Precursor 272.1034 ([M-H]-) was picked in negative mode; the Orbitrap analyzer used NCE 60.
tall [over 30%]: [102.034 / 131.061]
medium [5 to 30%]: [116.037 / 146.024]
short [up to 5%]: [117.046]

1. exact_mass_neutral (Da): 273.1113
2. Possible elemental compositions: C11H19ClF3NO (-0.2 ppm), C10H19F3NO2P (+0.5 ppm), C14H15N3O3 (-2.4 ppm), C6H17ClFN7O2 (-3.5 ppm); 10 CHNOPSFCl formulas within 5 ppm
3. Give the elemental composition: C14H15N3O3
4. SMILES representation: Cn1nc(C(=O)N2CCC(C(=O)O)C2)c2ccccc21
